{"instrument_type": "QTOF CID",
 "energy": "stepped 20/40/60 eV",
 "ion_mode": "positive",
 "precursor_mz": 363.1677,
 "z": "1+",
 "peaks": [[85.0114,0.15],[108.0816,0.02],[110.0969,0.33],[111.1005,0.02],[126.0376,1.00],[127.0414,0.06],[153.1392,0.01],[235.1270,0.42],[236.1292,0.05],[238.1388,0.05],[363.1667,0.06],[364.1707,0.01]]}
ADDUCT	[M+H]+
FORMULA	C18H26N4S2
SMILES	C12(CCN(Cc3sc(C)nc3C)CC1)CC2N(C)Cc1nccs1
